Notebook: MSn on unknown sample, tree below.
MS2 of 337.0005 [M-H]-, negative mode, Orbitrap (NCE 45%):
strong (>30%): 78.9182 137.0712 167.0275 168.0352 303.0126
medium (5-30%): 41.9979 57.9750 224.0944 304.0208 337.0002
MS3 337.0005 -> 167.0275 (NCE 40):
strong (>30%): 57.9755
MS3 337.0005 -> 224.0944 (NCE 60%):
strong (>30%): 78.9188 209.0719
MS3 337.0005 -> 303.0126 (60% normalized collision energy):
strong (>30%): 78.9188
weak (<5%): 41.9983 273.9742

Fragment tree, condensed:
C14H14BrN2OS- -(C7H7Br)-> C7H7N2OS-
C14H14BrN2OS- -(H2S)-> C14H12BrN2O-
{"formula": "C14H15BrN2OS", "smiles": "CCc1c(C)[nH]c(SCc2ccc(Br)cc2)nc1=O"}
